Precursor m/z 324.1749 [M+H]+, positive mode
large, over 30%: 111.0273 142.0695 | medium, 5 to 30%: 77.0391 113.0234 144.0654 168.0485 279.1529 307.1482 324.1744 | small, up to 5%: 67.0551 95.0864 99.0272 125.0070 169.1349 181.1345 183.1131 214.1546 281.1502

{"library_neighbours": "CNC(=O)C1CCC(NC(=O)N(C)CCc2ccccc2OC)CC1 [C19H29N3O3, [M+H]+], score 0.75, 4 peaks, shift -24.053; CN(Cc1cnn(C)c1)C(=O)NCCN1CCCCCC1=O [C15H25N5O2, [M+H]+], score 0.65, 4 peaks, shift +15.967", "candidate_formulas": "C16H22F5N (+1.2 ppm), C16H25N3O2S (+2.7 ppm), C13H24ClF2N5 (-3.7 ppm), C21H25NS (-9.7 ppm); 28 CHNOPSFCl formulas within 10 ppm", "formula": "C16H25N3O2S", "rdbe": "6", "name": "(1r,4r)-4-[({methyl[2-(thiophen-2-yl)ethyl]carbamoyl}amino)methyl]cyclohexane-1-carboxamide", "smiles": "CN(CCc1cccs1)C(=O)NCC1CCC(C(N)=O)CC1", "instrument": "Bruker timsTOF Pro 2", "collision_energy": "stepped 20/40/60 eV", "ccs": "176.8"}
